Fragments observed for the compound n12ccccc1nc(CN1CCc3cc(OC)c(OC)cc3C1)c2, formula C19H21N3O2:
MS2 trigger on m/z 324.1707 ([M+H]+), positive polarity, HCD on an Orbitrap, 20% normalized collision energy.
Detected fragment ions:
>30%: 324.1708 [C19H22N3O2+]. 5-30%: 131.0602 [C8H7N2+]	160.0868 [C9H10N3+]	192.1018 [C11H14NO2+]. <5%: 133.0759 [C8H9N2+].
